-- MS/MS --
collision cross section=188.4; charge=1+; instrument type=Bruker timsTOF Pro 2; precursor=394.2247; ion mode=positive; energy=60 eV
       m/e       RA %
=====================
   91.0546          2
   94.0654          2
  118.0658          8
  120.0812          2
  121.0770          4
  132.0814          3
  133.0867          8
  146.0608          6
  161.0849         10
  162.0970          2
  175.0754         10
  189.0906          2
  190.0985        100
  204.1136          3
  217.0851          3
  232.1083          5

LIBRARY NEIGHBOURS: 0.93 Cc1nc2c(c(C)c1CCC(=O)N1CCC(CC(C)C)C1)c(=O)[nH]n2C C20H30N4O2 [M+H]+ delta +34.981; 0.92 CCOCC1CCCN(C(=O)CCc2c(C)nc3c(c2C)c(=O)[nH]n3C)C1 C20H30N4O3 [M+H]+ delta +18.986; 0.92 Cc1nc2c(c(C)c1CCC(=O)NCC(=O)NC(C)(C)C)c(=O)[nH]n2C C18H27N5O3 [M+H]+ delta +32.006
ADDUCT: [M+H]+
FORMULA: C22H27N5O2
SMILES: c1(NC2CCN(C(=O)CCc3c(C)nc4c(c3C)c(=O)[nH]n4C)C2)ccccc1
